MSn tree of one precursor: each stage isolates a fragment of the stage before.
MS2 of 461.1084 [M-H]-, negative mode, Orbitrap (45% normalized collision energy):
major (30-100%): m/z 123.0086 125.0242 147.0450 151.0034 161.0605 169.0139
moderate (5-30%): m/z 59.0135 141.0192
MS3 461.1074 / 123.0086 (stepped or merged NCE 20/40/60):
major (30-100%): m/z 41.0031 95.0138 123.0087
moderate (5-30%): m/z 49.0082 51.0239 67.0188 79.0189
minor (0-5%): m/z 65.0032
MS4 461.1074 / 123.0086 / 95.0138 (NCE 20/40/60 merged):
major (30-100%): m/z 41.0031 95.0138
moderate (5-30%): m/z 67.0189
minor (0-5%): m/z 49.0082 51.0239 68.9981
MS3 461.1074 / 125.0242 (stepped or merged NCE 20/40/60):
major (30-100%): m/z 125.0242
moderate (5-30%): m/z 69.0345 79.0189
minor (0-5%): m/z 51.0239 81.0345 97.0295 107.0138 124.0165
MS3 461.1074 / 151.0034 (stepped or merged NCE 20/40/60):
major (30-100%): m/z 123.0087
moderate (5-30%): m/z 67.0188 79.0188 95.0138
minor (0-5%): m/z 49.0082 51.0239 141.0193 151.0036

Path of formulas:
C22H21O11-, minus C16H18O8 gives C6H3O3-, minus CO gives C5H3O2-
C22H21O11-, minus C16H16O8 gives C6H5O3-
C22H21O11-, minus C15H18O7 gives C7H3O4-
FORMULA: C22H22O11
CLASS: Phenylpropanoids and polyketides > Tannins
SMILES: O=C(C=Cc1ccccc1)OCC1OC(OC(=O)c2cc(O)c(O)c(O)c2)C(O)C(O)C1O
NAME: 1-O-Galloyl-6-O-cinnamoylglucose
